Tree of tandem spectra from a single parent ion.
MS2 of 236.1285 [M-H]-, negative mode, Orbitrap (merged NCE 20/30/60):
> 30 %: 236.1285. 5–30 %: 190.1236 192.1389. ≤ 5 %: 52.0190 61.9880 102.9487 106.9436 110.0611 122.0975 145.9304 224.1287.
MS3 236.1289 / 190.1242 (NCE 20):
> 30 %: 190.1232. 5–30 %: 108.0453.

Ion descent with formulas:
C13H18NO3-, minus CH2O2 gives C12H16NO-
Formula: C13H19NO3
Smiles: O=C(O)C1(C(=O)N2CC3CCCCC3C2)CC1
